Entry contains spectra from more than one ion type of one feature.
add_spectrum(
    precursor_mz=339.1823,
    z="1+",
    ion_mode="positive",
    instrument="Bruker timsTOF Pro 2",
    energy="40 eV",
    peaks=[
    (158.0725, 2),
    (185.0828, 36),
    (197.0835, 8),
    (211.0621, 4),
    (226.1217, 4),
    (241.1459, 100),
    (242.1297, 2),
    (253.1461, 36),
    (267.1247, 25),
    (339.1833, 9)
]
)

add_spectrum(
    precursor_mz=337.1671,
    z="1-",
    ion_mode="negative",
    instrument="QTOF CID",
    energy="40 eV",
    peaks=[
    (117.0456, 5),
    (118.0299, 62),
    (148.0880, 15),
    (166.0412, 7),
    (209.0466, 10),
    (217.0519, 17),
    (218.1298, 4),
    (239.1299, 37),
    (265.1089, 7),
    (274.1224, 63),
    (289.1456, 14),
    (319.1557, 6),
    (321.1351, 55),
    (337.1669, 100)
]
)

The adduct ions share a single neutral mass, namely 338.1750 from 339.1823 as [M+H]+; 338.1744 from 337.1671 as [M-H]-.
{"formula": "C19H22N4O2", "fragments": "from the [M-H]- precursor, 321.1351 C18H17N4O2-, 289.1456 C18H17N4-, 239.1299 C14H15N4-, 217.0519 C13H5N4-, 148.0880 C8H10N3-", "smiles": "CC(C)(C)c1cc(NC(=O)C2CCOC2)n(-c2ccc(C#N)cc2)n1"}
